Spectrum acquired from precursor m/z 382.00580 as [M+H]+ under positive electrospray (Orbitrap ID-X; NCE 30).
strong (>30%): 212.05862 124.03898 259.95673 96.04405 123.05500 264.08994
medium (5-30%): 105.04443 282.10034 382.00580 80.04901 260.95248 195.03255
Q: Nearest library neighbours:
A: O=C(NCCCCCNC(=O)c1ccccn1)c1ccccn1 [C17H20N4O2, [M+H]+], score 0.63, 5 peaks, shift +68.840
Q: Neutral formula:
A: C14H12IN3O2
Q: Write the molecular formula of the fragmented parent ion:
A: C14H13IN3O2+
Q: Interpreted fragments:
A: 259.95673 C8H7INO+; 123.05500 C6H7N2O+; 105.04443 C6H5N2+
Q: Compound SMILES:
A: COc1ccc(C=NNC(=O)c2ccccn2)cc1I
